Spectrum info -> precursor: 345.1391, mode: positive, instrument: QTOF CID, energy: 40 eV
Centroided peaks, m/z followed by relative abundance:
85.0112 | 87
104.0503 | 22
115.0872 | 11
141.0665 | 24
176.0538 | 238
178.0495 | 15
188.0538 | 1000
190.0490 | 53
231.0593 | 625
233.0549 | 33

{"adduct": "[M+H]+", "formula": "C17H20N4O2S", "name": "N-cyclopropyl-2-({[(4-methyl-2-phenyl-1,3-thiazol-5-yl)methyl]carbamoyl}amino)acetamide", "smiles": "Cc1nc(-c2ccccc2)sc1CNC(=O)NCC(=O)NC1CC1"}
